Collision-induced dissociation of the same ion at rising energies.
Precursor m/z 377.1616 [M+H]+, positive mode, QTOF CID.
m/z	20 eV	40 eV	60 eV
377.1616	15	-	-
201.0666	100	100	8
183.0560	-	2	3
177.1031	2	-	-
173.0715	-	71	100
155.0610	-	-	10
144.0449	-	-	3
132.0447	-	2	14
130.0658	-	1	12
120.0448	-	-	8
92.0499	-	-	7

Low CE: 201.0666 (C11H9N2O2+) most intense. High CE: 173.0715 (C10H9N2O+) most intense.
- Annotated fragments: 201.0666 C11H9N2O2+, 173.0715 C10H9N2O+, 132.0447 C8H6NO+, 130.0658 C9H8N+
- Which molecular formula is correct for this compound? C21H20N4O3
- Molecular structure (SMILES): N#CCCCOc1cccc(NC(=O)CCc2nc3ccccc3c(=O)[nH]2)c1
